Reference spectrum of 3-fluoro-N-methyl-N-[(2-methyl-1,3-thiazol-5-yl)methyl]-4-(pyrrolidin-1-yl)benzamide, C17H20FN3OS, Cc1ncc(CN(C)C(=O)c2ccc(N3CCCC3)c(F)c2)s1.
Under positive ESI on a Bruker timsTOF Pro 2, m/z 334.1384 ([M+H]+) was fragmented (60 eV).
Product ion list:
95.0295 10
109.0450 13
112.0218 14
115.0546 6
116.0498 10
122.0405 45
135.0485 6
136.0558 9
144.0813 9
150.0359 9
164.0877 100
192.0827 82
